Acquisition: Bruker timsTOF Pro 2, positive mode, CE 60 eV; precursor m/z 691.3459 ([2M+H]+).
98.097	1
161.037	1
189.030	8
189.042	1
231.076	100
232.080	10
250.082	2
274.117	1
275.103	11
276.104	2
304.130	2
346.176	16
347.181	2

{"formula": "C18H23N3O4", "fragments": "346.176 C18H24N3O4+; 275.103 C14H15N2O4+; 231.076 C12H11N2O3+", "smiles": "CCC1CN(C(=O)c2ccc3c(=O)n(C(C)C)c(=O)[nH]c3c2)CCO1"}
